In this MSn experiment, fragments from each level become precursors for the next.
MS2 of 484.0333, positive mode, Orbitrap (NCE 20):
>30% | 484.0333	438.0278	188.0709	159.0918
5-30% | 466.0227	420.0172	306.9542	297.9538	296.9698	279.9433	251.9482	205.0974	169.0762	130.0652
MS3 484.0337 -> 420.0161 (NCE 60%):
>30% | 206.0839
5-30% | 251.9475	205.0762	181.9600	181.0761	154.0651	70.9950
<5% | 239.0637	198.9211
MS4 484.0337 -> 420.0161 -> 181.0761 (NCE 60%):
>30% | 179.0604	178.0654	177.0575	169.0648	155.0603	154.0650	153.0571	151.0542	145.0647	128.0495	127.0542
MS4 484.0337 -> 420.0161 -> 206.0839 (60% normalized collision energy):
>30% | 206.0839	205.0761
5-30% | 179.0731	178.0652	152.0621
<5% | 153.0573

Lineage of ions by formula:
C22H19BrN3O3S+ -(CH4O3)-> C21H15BrN3S+ -(C9H6BrNS)-> C12H9N2+
Question: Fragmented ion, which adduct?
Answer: [M+H]+
Question: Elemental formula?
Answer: C22H18BrN3O3S
Question: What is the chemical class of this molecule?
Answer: Organic acids and derivatives / Carboxylic acids and derivatives
Question: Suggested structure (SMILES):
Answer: n1c(CC(=O)NC(Cc2c[nH]c3ccccc23)C(=O)O)csc1-c1cccc(Br)c1
